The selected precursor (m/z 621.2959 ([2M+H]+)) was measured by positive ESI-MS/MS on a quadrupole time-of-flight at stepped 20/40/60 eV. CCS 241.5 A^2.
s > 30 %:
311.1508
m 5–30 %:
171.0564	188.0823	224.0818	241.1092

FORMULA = C17H18N4O2
SMILES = N#CCCn1ncc(C(=O)NC2CC(O)C2)c1-c1ccccc1
